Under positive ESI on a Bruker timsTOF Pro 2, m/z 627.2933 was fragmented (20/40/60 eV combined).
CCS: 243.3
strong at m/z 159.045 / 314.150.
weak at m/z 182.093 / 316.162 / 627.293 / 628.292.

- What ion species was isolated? [2M+H]+
- Neutral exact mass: 313.1426
- What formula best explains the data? C17H19N3O3
- Which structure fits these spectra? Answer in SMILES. Cc1oc2ccccc2c1C(=O)N1CCC2C(C1)NC(=O)N2C
